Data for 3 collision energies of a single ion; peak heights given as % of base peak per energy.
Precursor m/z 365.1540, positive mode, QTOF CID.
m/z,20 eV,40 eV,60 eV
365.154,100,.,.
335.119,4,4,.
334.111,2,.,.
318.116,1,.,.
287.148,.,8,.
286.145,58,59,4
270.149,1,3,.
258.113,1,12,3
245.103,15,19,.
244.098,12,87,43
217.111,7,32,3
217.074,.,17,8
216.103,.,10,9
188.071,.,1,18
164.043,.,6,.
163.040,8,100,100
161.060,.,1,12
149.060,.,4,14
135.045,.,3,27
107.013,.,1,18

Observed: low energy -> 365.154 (C18H25N2O4S+) base peak; high energy -> 163.040 (C9H7O3+) base peak.
1. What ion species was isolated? [M+H]+
2. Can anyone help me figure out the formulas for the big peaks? 286.145 C17H20NO3+, 258.113 C15H16NO3+, 244.098 C14H14NO3+, 217.111 C13H15NO2+, 216.103 C13H14NO2+, 188.071 C11H10NO2+, 163.040 C9H7O3+, 161.060 C10H9O2+
3. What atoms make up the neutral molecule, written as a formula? C18H24N2O4S
4. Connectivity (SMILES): CN=S1(=O)CCCC2(CCCN2C(=O)c2ccc3c(c2)OCCO3)C1
